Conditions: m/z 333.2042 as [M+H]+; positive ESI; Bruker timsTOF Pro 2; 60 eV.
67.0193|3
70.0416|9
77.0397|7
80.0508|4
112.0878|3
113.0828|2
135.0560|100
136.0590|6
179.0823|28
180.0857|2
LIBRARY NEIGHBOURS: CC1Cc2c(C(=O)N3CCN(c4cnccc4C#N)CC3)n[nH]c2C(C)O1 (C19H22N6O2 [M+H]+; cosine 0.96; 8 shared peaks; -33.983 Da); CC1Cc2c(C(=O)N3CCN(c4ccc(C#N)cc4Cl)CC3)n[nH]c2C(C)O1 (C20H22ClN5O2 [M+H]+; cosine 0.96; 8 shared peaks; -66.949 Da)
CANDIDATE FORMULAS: C16H24N6O2 (+2.6 ppm), C21H26F2O (+5.3 ppm), C21H24N4 (-9.6 ppm); 28 CHNOPSFCl formulas within 10 ppm
FORMULA: C16H24N6O2
FRAGMENTS: 179.0823 C9H11N2O2+; 135.0560 C7H7N2O+; 70.0416 C2H4N3+
SMILES: CC1Cc2c(C(=O)N(C)Cc3nncn3C(C)C)n[nH]c2C(C)O1
